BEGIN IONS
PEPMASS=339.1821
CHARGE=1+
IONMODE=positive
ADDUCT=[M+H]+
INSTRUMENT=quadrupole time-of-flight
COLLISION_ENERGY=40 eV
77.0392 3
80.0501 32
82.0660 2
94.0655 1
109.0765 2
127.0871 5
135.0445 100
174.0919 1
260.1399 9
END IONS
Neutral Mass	338.1743
Precursor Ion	C19H23N4O2+
Fragments	260.1399 C14H18N3O2+; 80.0501 C5H6N+; 77.0392 C6H5+
Diagnostic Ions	77.0392 = phenyl
Formula	C19H22N4O2
Rdbe	11
Groups	methoxy; tertiary amine; benzene ring; piperidine
Smiles	c1cc(CN2CCC(c3noc(-c4ccccc4OC)n3)CC2)c[nH]1
